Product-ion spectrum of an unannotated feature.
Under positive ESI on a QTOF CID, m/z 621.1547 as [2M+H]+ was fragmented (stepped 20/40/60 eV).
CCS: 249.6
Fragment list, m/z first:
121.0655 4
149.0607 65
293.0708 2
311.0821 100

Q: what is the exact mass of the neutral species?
310.0736
PRECURSOR_FORMULA:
C24H29N8O8S2+
Peak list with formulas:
121.0655 C8H9O+
Looking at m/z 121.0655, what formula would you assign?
C8H9O+
Which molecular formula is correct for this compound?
C12H14N4O4S
Compute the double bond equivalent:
8
Identify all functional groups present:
amide; sulfone; benzene ring
What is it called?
3-ethoxy-N-(5-methanesulfonyl-4H-1,2,4-triazol-3-yl)benzamide
Which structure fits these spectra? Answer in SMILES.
CCOc1cccc(C(=O)Nc2nnc(S(C)(=O)=O)[nH]2)c1
